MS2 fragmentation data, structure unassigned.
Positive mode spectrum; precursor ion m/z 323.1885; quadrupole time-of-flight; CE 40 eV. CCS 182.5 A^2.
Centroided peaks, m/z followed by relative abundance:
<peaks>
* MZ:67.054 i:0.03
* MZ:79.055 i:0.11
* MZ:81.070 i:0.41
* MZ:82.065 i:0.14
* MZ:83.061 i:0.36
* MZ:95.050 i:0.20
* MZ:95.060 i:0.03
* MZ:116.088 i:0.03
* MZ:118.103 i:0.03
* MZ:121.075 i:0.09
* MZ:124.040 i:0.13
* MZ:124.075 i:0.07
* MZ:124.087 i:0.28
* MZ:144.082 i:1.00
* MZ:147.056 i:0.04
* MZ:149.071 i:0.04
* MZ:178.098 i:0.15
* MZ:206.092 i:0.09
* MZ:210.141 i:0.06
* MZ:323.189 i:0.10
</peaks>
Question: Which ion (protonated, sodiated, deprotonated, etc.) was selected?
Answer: [M+H]+
Question: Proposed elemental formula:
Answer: C16H23FN4O2
Question: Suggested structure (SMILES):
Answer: CN1C(=O)CC(C(=O)N2CCC(CF)CC2)C1c1ccnn1C
